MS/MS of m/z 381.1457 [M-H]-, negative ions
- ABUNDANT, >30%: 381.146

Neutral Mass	382.1529
Candidate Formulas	C21H22N2O5 (+0.3 ppm), C15H27ClF4O4 (-1.1 ppm), C14H19FN8O4 (+4.3 ppm); 56 CHNOPSFCl formulas within 5 ppm
Formula	C21H22N2O5
Instrument	Orbitrap ID-X
Collision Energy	NCE 20%
